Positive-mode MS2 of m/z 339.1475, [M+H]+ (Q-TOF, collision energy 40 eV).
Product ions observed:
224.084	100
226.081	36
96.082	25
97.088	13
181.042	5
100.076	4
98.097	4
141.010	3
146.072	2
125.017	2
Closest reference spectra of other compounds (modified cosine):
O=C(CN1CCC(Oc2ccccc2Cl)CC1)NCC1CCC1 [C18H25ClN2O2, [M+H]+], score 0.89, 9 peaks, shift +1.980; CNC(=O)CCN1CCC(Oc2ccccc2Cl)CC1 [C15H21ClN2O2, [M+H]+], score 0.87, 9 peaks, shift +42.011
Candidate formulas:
C9H23N8O2PS (0.0 ppm), C17H23ClN2O3 (+1.5 ppm), C15H20ClFN6 (-5.8 ppm), C12H23FN4O4S (-6.4 ppm), C13H24F5O2P (-9.4 ppm); 54 CHNOPSFCl formulas within 10 ppm
Suggest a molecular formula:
C17H23ClN2O3
Note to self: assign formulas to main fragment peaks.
224.084 C12H15ClNO+, 97.088 C6H11N+, 96.082 C6H10N+
What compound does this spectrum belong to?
2-[4-(2-chlorophenoxy)piperidin-1-yl]-1-(morpholin-4-yl)ethan-1-one
Propose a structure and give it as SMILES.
O=C(CN1CCC(Oc2ccccc2Cl)CC1)N1CCOCC1
